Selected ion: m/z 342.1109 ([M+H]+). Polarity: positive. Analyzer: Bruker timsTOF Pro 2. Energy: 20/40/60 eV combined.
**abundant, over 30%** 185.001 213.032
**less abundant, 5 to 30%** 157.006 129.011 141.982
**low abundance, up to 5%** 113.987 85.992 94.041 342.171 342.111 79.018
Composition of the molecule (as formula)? C16H20ClNO5. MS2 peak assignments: 213.032 C10H10ClO3+; 185.001 C8H6ClO3+; 157.006 C7H6ClO2+. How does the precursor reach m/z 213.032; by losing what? C6H11NO2. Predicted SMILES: CCOc1c(Cl)cc(C(=O)N2CCCCC2C(=O)O)cc1OC.
